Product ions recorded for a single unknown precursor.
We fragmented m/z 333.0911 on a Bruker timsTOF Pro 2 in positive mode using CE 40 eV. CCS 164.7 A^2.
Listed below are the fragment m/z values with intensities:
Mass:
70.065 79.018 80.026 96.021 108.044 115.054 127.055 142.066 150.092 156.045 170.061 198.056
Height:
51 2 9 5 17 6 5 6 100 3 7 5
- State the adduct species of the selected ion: [M+H]+
- Assign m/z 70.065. C4H8N+
- What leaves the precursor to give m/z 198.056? C4H9NO2S
- Key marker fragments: 70.065 = pyrrolinium (proline/pyrrolidine immonium)
- Write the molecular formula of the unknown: C16H16N2O4S
- Number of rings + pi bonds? 10
- Compound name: 3-{[5-(pyrrolidine-1-sulfonyl)furan-2-yl]methoxy}benzonitrile
- What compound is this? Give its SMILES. N#Cc1cccc(OCc2ccc(S(=O)(=O)N3CCCC3)o2)c1
